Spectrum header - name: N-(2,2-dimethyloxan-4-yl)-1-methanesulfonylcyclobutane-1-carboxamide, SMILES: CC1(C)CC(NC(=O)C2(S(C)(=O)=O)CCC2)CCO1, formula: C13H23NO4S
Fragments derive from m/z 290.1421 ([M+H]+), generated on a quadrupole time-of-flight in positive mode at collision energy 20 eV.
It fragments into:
# large (> 30 %)
95.086 [C7H11+]; 113.097 [C7H13O+]; 204.069 [C8H14NO3S+]; 290.144 [C13H24NO4S+]
# medium (5–30 %)
69.070 [C5H9+]; 161.028 [C6H9O3S+]; 178.055 [C6H12NO3S+]; 234.080 [C9H16NO4S+]
# small (≤ 5 %)
67.055 [C5H7+]; 133.033 [C5H9O2S+]; 205.077 [C8H15NO3S+]; 216.069 [C9H14NO3S+]
